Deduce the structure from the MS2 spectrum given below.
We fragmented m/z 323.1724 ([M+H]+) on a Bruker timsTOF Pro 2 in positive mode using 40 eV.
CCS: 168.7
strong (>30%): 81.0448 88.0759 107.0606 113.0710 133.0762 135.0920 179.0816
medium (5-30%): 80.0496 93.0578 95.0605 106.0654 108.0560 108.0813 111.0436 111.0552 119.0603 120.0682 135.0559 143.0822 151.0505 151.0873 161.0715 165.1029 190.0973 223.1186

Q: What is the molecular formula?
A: C15H22N4O4
Q: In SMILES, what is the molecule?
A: COCCN1CN(C(=O)C2CCCOC2c2cn[nH]c2)CC1=O
